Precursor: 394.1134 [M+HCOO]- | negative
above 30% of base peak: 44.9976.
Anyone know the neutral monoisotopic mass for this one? 349.1150. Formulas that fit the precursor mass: C16H14F3N5O (+0.4 ppm), C19H13F2N5 (+3.7 ppm), C14H19F3N3O2P (-4.3 ppm); 41 CHNOPSFCl formulas within 5 ppm. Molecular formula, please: C16H14F3N5O. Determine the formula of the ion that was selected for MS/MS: C17H15F3N5O3-. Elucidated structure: Cc1cc(N2CC(Oc3ccnc(C(F)(F)F)c3)C2)n2nccc2n1. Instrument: Orbitrap ID-X. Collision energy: NCE 60%.
